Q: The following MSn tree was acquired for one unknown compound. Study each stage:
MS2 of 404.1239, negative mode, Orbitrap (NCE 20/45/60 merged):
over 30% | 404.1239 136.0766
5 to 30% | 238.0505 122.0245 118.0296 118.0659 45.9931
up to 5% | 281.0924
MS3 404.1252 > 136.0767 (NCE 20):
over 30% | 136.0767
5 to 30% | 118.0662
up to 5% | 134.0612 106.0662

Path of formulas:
C22H18N3O5- -(C14H8N2O4)-> C8H10NO-
{"adduct": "[M-H]-", "formula": "C22H19N3O5", "class": "Benzene and substituted derivatives / Anilides", "smiles": "O=C(Nc1ccccc1C(=O)Nc1ccc(CCO)cc1)c1ccc([N+](=O)[O-])cc1"}
